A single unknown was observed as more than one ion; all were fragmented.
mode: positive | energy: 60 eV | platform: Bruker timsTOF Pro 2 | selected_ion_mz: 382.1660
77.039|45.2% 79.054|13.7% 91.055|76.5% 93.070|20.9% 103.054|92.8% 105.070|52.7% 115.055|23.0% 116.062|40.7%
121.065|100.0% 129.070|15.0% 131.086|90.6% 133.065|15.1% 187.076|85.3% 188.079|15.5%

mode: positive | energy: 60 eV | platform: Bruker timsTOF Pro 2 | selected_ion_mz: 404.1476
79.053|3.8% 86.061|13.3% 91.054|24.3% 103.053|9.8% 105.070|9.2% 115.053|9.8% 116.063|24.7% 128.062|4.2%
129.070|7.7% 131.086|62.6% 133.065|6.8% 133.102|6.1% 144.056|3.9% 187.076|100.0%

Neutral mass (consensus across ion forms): 381.1587 from 382.1660 as [M+H]+, 381.1584 from 404.1476 as [M+Na]+
Which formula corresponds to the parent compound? C22H23NO5
Note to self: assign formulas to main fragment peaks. from the [M+H]+ precursor, 187.076 C12H11O2+, 131.086 C10H11+, 121.065 C8H9O+, 103.054 C8H7+, 91.055 C7H7+
Connectivity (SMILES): Cc1ccc(C)c2c(C)c(C(=O)NCCc3ccc(OCC(=O)O)cc3)oc12
